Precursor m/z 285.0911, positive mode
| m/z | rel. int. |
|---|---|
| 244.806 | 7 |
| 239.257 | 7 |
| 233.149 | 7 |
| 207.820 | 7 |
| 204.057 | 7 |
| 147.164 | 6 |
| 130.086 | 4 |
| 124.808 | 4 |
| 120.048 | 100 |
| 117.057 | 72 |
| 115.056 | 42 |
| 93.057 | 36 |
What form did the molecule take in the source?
[M+H]+
Formula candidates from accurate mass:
C11H14FN4O2P (-0.1 ppm), C12H16N2O4S (+2.6 ppm), C12H16F4OS (-7.0 ppm), C11H19F2O2PS (+9.4 ppm); 41 CHNOPSFCl formulas within 10 ppm
Anyone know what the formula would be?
C12H16N2O4S
Assign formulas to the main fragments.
120.048 C4H10NOS+, 93.057 C6H7N+
Top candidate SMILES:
c1cc(NS(=O)(=O)CC2CCCO2)ccc1C(N)=O
MS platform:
Bruker timsTOF Pro 2
Collision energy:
60 eV
